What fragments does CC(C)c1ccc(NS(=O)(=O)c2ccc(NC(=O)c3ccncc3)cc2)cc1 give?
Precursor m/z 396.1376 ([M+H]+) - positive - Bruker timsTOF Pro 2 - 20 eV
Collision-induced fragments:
120.081:13[C8H10N+] 134.098:2[C9H12N+] 135.105:100[C9H13N+] 261.032:9[C12H9N2O3S+] 354.091:3[C18H16N3O3S+] 396.139:23[C21H22N3O3S+]
